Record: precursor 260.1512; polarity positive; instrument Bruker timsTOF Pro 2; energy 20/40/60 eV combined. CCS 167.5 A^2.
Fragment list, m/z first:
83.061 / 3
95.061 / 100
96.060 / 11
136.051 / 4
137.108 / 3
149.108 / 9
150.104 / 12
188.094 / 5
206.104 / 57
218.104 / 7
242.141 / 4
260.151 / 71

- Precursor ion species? [M+H]+
- Neutral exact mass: 259.1433
- State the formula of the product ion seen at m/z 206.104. C9H12N5O+
- How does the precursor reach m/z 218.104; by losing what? C3H6
- Assigned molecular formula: C13H17N5O
- Index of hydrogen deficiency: 8
- Does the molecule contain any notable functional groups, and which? amide, pyrazole
- Best-matching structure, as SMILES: n1(CC(=O)Nc2cnn(CC3CC3)c2)cc(C)cn1
